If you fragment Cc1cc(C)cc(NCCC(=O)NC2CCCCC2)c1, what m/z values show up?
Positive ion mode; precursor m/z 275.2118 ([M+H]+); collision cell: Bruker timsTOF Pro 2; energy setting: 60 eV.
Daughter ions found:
134.097 ... 100% (C9H12N+), 105.070 ... 67% (C8H9+), 91.055 ... 48% (C7H7+), 79.055 ... 43% (C6H7+), 77.040 ... 41% (C6H5+), 103.055 ... 30% (C8H7+), 107.086 ... 18% (C8H11+), 119.074 ... 18% (C8H9N+), 118.066 ... 12% (C8H8N+).
CCS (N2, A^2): 177.6
